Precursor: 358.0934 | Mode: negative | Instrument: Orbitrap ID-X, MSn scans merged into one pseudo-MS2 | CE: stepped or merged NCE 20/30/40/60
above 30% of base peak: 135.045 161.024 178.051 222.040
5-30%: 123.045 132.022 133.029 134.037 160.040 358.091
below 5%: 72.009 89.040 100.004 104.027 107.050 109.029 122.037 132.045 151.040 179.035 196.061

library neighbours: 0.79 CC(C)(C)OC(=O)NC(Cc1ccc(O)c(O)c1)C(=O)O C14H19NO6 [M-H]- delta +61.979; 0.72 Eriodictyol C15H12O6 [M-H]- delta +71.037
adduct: [M-H]-
formula: C18H17NO7
groups: carboxylic acid; amide; phenol; benzene ring
smiles: O=C(C=Cc1ccc(O)c(O)c1)NC(Cc1ccc(O)c(O)c1)C(=O)O
name: trans-Clovamide
reported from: Trifolium pratense, Theobroma cacao
